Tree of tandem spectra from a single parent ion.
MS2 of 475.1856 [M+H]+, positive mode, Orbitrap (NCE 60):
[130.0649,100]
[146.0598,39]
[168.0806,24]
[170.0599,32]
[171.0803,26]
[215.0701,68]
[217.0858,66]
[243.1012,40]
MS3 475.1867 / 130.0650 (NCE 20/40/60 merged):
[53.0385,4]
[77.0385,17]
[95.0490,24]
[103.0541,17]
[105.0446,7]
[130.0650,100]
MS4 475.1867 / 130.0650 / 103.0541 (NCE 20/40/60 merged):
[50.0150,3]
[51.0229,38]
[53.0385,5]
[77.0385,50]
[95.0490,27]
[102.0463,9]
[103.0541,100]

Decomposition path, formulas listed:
C27H27N2O6+, minus C18H19NO6 gives C9H8N+, minus CHN gives C8H7+
{"formula": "C27H26N2O6", "class": "Organic acids and derivatives > Carboxylic acids and derivatives", "smiles": "Cc1cc(OC(C)C(=O)NC(Cc2c[nH]c3ccccc23)C(=O)O)c2c3c(c(=O)oc2c1)CCC3", "name": "EiM07-17202"}
